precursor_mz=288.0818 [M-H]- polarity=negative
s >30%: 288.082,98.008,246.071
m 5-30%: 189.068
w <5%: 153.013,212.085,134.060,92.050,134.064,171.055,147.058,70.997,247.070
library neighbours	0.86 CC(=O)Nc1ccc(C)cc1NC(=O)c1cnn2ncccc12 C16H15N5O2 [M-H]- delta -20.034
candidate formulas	C11H16FN3O3S (-2.0 ppm), C14H15N3O2S (+2.0 ppm), C9H10F3N7O (-2.8 ppm), C8H17F2N3O4S (-5.9 ppm), C9H21FNO4PS (-7.7 ppm); 40 CHNOPSFCl formulas within 10 ppm
formula	C14H15N3O2S
fragments	246.071 C12H12N3OS-; 189.068 C10H9N2O2-; 153.013 C6H5N2OS-; 98.008 C4H4NS-
smiles	c1(C(=O)NCc2nc(C)cs2)cccc(NC(C)=O)c1
name	3-acetamido-N-[(4-methyl-1,3-thiazol-2-yl)methyl]benzamide
instrument	Bruker timsTOF Pro 2
collision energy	20/40/60 eV combined
ccs	174.7
